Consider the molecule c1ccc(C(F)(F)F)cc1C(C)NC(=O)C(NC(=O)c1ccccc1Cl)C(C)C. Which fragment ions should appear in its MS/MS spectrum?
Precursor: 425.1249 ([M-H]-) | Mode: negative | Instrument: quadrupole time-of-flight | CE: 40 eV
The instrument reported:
strong (>30%): 313.1176 270.0629 97.0048
medium (5-30%): 125.0356 145.0272 [C7H4F3-] 140.0589 [C6H8N2O2-]
